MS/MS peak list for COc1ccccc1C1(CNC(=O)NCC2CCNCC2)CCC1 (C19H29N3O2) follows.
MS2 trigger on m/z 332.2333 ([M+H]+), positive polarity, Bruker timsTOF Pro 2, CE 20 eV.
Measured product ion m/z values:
332.2333:11 [C19H30N3O2+] 192.1388:100 [C12H18NO+] 175.1126:42 [C12H15O+] 141.1028:30 [C7H13N2O+] 121.0648:5 [C8H9O+]
